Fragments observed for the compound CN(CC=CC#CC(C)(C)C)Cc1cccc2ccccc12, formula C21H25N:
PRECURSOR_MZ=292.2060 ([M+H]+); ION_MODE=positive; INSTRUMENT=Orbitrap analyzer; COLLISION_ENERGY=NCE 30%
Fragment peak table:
large, > 30 %:
141.070 [C11H9+]
medium, 5–30 %:
93.070 [C7H9+]
small, ≤ 5 %:
91.054 [C7H7+] 105.070 [C8H9+]
